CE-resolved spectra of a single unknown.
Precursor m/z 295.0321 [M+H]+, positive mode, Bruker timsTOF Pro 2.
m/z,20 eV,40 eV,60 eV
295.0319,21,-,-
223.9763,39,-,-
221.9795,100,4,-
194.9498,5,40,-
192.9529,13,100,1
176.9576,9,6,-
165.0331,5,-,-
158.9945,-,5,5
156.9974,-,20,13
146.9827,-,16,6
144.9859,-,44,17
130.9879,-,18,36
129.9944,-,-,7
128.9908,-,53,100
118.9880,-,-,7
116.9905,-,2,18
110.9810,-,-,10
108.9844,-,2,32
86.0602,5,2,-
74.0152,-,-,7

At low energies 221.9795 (C7H6ClFNO2S+) dominates the spectrum; 128.9908 (C6H3ClF+) does so at high energies.
Question: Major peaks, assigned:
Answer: 221.9795 C7H6ClFNO2S+, 192.9529 C6H3ClFO2S+, 128.9908 C6H3ClF+, 108.9844 C6H2Cl+
Question: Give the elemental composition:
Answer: C10H12ClFN2O3S
Question: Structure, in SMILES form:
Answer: CNC(=O)CCNS(=O)(=O)c1ccc(F)cc1Cl
